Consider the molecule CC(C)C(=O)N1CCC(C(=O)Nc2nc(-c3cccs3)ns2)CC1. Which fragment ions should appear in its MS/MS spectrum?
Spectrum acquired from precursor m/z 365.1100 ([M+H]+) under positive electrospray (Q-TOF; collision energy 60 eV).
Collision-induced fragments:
ABUNDANT (over 30%): 84.081 [C5H10N+] 112.076 [C6H10NO+] 141.979 184.001 [C6H6N3S2+]
LESS ABUNDANT (5 to 30%): 75.002 94.066 [C6H8N+] 108.999 110.006 114.967
LOW ABUNDANCE (up to 5%): 68.050 [C4H6N+] 77.040 [C6H5+]
